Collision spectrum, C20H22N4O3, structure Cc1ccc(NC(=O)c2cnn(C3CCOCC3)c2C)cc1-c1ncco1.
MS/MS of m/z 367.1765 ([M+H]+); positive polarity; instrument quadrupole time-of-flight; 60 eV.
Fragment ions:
82.0298 3
106.0665 2
109.0406 100
120.0819 3
121.0408 2
130.0661 3
132.0695 7
145.0768 3
146.0848 4
160.0642 7
173.0715 2
175.0875 31
187.0878 2
